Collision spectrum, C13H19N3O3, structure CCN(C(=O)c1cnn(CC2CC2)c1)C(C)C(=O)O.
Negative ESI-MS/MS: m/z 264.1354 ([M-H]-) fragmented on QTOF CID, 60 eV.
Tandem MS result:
moderate, 5-30%: 111.0572 [C5H7N2O-] 166.1021 149.0713 [C8H9N2O-] 119.0265 [C6H3N2O-] 135.0583 [C7H7N2O-] 121.0388 164.0856 [C8H10N3O-] 95.0600 [C5H7N2-] 121.0855 217.0855 116.0714 [C5H10NO2-] 122.0611 96.0452 [C5H6NO-]
intense, 30-100%: 121.0776 [C7H9N2-] 93.0101 [C4HN2O-] 94.0659 123.0564 [C6H7N2O-] 151.0885 [C8H11N2O-] 162.0297 [C7H4N3O2-] 65.9997 [C3NO-]
